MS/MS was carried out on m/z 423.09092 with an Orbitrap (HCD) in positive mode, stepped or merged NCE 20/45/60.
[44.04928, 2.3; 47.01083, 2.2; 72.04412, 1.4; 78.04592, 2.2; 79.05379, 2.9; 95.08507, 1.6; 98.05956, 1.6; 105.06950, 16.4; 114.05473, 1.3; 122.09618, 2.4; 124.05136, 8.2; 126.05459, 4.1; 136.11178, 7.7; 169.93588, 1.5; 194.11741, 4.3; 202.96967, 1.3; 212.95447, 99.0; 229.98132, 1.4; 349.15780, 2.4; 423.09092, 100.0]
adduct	[M+H]+
formula	C19H23BrN2O4
precursor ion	C19H24BrN2O4+
rdbe	9
smiles	COc1ccc(Br)c(C(=O)N2C3CCC2CC2(C3)CN(C)C(=O)CO2)c1
